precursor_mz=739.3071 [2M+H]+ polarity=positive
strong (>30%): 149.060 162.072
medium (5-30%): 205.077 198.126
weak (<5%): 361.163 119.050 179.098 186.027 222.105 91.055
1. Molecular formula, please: C20H20FN3O3
2. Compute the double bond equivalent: 12
3. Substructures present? urea, benzene ring, indole, aryl fluoride
4. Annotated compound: 1-[1-(1,3-dioxaindan-5-yl)ethyl]-3-[2-(5-fluoro-1H-indol-3-yl)ethyl]urea
5. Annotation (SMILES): CC(NC(=O)NCCc1c[nH]c2ccc(F)cc12)c1ccc2c(c1)OCO2
6. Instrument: Bruker timsTOF Pro 2
7. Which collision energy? 60 eV
8. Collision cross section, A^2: 260.6
